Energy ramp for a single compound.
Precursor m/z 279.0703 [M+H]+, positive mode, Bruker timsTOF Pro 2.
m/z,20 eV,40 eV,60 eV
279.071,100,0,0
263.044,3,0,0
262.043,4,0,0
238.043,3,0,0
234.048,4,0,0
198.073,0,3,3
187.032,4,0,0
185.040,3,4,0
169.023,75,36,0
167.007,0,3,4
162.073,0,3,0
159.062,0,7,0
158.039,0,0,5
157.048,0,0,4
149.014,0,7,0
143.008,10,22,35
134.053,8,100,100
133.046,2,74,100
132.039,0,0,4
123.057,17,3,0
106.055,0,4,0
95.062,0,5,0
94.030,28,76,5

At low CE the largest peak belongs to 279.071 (C14H13ClFN2O+); by high CE, 133.046 (C9H6F+) is largest.
- Which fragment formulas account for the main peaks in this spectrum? 169.023 C9H7ClF+; 143.008 C7H5ClF+; 134.053 C9H7F+; 133.046 C9H6F+; 94.030 C5H4NO+
- Which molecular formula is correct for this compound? C14H12ClFN2O
- Proper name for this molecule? N-[(1R,2S)-2-(4-chloro-3-fluorophenyl)cyclopropyl]-1-cyanocyclopropane-1-carboxamide
- Give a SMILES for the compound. N#CC1(C(=O)NC2CC2c2ccc(Cl)c(F)c2)CC1
